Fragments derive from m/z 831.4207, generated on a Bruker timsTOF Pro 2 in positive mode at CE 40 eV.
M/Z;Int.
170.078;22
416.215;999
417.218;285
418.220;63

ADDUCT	[2M+H]+
FORMULA	C23H27F2N3O2
PRECURSOR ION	C46H55F4N6O4+
SMILES	C(NC(=O)C(c1c(F)cccc1F)N(C)C)c1cccc(C(=O)N2CCCCC2)c1
NAME	2-(2,6-difluorophenyl)-2-(dimethylamino)-N-{[3-(piperidine-1-carbonyl)phenyl]methyl}acetamide
